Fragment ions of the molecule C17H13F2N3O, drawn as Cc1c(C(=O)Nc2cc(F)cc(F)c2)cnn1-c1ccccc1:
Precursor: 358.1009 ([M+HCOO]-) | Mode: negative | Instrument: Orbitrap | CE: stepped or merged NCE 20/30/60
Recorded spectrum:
strong (>30%): 312.095 157.076
medium (5-30%): 128.031 92.050 64.019
weak (<5%): 116.050
